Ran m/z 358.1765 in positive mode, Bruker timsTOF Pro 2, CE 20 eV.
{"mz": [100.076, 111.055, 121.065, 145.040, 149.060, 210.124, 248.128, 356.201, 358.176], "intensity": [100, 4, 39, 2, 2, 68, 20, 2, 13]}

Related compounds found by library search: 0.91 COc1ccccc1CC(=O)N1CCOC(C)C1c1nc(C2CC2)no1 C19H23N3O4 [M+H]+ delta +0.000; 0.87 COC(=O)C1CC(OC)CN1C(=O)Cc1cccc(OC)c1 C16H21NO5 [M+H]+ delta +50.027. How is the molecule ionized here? [M+H]+. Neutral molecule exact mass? 357.1689. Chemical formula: C19H23N3O4. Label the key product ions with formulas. 248.128 C14H18NO3+, 210.124 C10H16N3O2+, 121.065 C8H9O+, 111.055 C5H7N2O+, 100.076 C5H10NO+. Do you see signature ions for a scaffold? 100.076 = methylene-morpholinium. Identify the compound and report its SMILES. COc1cccc(CC(=O)N2CCOC(C)C2c2nc(C3CC3)no2)c1.
